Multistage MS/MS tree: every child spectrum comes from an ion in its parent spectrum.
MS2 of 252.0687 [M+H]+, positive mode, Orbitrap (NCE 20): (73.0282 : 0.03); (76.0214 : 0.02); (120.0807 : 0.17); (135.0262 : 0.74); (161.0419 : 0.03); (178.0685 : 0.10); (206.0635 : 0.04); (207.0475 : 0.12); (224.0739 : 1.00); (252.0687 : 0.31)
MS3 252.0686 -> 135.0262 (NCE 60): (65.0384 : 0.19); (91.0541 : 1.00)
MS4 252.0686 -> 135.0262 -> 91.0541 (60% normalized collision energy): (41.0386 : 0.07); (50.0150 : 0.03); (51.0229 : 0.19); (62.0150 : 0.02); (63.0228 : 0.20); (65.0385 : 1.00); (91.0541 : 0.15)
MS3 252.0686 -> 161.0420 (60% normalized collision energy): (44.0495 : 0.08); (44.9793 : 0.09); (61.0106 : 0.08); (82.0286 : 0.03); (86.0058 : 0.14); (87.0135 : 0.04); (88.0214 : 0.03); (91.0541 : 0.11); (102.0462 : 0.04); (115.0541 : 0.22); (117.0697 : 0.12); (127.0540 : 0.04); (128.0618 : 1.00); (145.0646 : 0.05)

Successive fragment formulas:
C12H14NO3S+ -(C4H7NO3)-> C8H7S+ -(CS)-> C7H7+
C12H14NO3S+ -(C2H5NO3)-> C10H9S+
1. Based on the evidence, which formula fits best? C12H13NO3S
2. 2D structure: c1ccccc1CC1SCC(C(=O)O)NC1=O
